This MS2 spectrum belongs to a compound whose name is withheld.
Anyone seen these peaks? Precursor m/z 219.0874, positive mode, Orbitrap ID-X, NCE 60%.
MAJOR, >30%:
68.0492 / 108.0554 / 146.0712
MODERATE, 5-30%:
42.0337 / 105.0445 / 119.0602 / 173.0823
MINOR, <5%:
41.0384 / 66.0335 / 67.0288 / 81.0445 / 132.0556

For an [M+H]+ ion, the uncharged species has mass 219.0874 - 1.0073 = 218.0801 Da.
Note: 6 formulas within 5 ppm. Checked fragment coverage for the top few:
C10H10N4O2 -1.2 ppm, 100%
C5H11ClN8 +2.8 ppm, 70%
C5H10F4N4O +4.8 ppm, 5%
C9H14O6 +5.0 ppm, 2%
Result: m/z 173.0823 explained (C9H9N4+, C10H10N4O2); not explained (C5H11ClN8).
Formula C10H10N4O2 matches the most product ion signal (-1.2 ppm, 8 rings plus double bonds).
Which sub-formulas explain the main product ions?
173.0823 C9H9N4+, loss of formic acid (or H2O + CO) (CH2O2)
105.0445 C6H5N2+, loss of C4H6N2O2
81.0445 C4H5N2+, loss of C6H6N2O2
66.0335 C4H4N+, loss of C6H7N3O2
Cleavage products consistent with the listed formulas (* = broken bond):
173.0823 *c1nc(-c2ccn(C)n2)ncc1C
81.0445 *c1ccn(C)n1
Compound: Cc1cnc(-c2ccn(C)n2)nc1C(=O)O; Formula: C10H10N4O2
